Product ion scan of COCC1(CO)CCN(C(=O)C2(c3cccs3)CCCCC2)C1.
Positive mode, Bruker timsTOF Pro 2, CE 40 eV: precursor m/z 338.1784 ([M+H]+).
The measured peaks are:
MAJOR (over 30%) at m/z 97.011 [C5H5S+]; 165.074 [C10H13S+].
MODERATE (5 to 30%) at m/z 81.070 [C6H9+]; 146.118 [C7H16NO2+].
MINOR (up to 5%) at m/z 123.027 [C7H7S+]; 96.081 [C6H10N+].
CCS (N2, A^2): 176.7
